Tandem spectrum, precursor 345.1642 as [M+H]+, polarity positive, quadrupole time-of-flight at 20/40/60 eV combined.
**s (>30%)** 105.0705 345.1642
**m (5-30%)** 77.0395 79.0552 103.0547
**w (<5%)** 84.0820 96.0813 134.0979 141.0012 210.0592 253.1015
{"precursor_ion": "C19H25N2O2S+", "fragments": "105.0705 C8H9+; 79.0552 C6H7+; 77.0395 C6H5+", "formula": "C19H24N2O2S", "smiles": "O=S(=O)(NCC1CCN(CCc2ccccc2)C1)c1ccccc1", "name": "N-{[1-(2-phenylethyl)pyrrolidin-3-yl]methyl}benzenesulfonamide"}
